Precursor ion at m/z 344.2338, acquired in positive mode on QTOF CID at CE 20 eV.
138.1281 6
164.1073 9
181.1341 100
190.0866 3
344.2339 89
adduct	[M+H]+
neutral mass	343.2260
formula	C20H29N3O2
precursor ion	C20H30N3O2+
groups	methoxy; tertiary amine; urea; benzene ring; piperidine
smiles	C=C(C)CN1CCC(NC(=O)N2CCc3ccc(OC)cc3C2)CC1
name	7-methoxy-N-[1-(2-methylprop-2-en-1-yl)piperidin-4-yl]-1,2,3,4-tetrahydroisoquinoline-2-carboxamide
